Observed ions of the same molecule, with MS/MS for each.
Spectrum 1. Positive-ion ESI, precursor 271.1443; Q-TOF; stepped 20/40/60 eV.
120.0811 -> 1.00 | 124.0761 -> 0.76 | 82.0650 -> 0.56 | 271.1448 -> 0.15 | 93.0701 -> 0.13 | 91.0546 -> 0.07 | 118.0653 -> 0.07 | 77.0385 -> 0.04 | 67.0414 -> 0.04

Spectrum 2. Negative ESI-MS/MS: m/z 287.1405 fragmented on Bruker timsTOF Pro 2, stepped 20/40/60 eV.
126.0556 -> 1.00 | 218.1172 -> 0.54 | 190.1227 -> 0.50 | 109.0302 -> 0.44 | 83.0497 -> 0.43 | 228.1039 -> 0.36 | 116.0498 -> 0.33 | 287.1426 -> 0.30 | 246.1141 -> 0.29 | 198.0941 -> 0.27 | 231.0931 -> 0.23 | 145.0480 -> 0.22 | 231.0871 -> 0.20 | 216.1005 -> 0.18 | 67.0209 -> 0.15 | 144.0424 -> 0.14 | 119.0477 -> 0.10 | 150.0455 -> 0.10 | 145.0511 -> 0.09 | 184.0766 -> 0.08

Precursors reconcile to 288.1476 from 271.1443 as [M+H-H2O]+, 288.1478 from 287.1405 as [M-H]-.
Assigned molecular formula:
C16H20N2O3
Which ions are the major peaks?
from the [M-H]- precursor, 228.1039 C14H14NO2-; 145.0511 C9H7NO-; 116.0498 C8H6N-
Structure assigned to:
2-(3,5-dimethyl-1,2-oxazol-4-yl)-N-{[2-(hydroxymethyl)phenyl]methyl}propanamide
Predicted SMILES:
Cc1noc(C)c1C(C)C(=O)NCc1ccccc1CO
